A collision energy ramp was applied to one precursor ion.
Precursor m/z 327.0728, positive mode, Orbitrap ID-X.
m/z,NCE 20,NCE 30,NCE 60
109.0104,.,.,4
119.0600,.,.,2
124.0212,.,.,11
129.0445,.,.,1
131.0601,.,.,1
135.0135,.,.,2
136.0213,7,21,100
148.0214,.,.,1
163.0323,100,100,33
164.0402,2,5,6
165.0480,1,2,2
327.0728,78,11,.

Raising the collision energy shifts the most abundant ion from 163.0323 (C8H7N2S+) to 136.0213 (C7H6NS+).
Precursor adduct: [M+H]+. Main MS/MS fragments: 163.0323 C8H7N2S+, 136.0213 C7H6NS+. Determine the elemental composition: C16H14N4S2. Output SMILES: c1ccc2c(c1)N=C(NNC1=Nc3ccccc3SC1)CS2.
